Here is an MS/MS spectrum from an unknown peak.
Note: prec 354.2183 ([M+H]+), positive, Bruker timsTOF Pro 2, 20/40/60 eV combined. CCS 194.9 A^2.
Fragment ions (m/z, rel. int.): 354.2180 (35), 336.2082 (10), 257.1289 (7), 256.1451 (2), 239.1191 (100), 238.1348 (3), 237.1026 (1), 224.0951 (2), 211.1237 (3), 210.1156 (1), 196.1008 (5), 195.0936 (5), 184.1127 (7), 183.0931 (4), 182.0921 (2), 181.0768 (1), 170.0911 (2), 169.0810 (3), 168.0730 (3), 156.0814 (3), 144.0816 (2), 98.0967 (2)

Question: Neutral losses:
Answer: H2O (water) to 336.2082
Question: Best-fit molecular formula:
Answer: C21H27N3O2
Question: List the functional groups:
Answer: amide, alcohol, benzene ring, pyrazole
Question: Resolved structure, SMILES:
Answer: Cc1ccc(-n2nc(C(=O)NC3CCCCC3O)c3c2CCC3)c(C)c1
